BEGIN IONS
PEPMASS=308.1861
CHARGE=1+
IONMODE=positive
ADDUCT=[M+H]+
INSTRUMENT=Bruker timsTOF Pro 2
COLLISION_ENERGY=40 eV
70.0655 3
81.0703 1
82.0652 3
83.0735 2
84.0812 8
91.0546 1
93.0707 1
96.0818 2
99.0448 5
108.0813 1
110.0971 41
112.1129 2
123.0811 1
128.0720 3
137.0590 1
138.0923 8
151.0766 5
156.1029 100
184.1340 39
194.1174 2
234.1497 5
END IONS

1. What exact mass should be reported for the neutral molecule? 307.1784
2. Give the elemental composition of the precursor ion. C17H26NO4+
3. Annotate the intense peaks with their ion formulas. 234.1497 C14H20NO2+; 184.1340 C10H18NO2+; 156.1029 C8H14NO2+; 151.0766 C9H11O2+; 138.0923 C8H12NO+; 110.0971 C7H12N+; 99.0448 C5H7O2+; 84.0812 C5H10N+
4. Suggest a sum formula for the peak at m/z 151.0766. C9H11O2+
5. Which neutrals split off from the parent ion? C3H6O2 (C3H6O2 (methyl acetate or propionic acid)) to 234.1497
6. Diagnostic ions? 84.0812 = tetrahydropyridinium (piperidine type)
7. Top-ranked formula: C17H25NO4
8. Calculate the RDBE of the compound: 6
9. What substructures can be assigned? ester, methoxy, tertiary amine, benzene ring, piperidine
10. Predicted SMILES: CCOC(=O)C1CCCN(CCOc2cccc(OC)c2)C1
11. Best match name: ethyl 1-[2-(3-methoxyphenoxy)ethyl]piperidine-3-carboxylate
